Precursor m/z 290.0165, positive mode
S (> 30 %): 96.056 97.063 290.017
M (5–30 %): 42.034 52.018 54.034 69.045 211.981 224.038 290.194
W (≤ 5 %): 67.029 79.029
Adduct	[M+H]+
Neutral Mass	289.0088
Formula	C10H9ClFN3O2S
Smiles	Cn1ccc(NS(=O)(=O)c2cccc(Cl)c2F)n1
Instrument	Orbitrap ID-X, MSn scans merged into one pseudo-MS2
Collision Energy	merged NCE 20/40/45/60
